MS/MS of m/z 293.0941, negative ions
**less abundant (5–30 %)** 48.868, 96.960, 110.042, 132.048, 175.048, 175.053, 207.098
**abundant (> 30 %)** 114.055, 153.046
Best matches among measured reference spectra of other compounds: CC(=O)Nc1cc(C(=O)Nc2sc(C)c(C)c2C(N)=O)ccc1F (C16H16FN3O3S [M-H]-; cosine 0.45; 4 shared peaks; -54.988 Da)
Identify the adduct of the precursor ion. [M-H]-
Formula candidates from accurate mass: C14H15FN2O4 (-0.7 ppm), C9H16ClFN6O2 (+2.2 ppm), C14H21ClF2S (-2.3 ppm), C8H19N6O2PS (-4.8 ppm), C12H15ClN6O (+6.1 ppm); 38 CHNOPSFCl formulas within 10 ppm
State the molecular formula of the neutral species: C14H15FN2O4
SMILES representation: O=C(NCC1(C(=O)O)CC1)c1ccc(F)c(NC(C)=O)c1
Instrument: Bruker timsTOF Pro 2
Collision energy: 40 eV
CCS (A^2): 185.3
